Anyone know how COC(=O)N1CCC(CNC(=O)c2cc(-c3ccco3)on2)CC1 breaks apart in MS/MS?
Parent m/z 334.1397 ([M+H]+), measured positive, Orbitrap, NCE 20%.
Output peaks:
{163.0501/7|191.0448/18|258.1237/7|302.1142/100}
